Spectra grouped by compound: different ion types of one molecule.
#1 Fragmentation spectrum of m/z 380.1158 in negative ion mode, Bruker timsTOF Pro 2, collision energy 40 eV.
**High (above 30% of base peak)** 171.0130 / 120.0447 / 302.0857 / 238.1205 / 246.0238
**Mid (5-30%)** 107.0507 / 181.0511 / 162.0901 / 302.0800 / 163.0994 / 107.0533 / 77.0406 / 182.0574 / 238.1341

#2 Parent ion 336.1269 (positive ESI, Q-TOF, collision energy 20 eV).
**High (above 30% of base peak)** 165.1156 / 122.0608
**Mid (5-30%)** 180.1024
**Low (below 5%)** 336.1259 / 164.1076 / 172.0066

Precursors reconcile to 335.1176 from 380.1158 as [M+HCOO]-; 335.1196 from 336.1269 as [M+H]+.
1. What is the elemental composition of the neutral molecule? C17H21NO4S
2. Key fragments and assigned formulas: from the [M+H]+ precursor, 165.1156 C10H15NO+; 122.0608 C7H8NO+
3. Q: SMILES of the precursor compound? COc1ccccc1S(=O)(=O)N(CC(C)C)c1cccc(O)c1
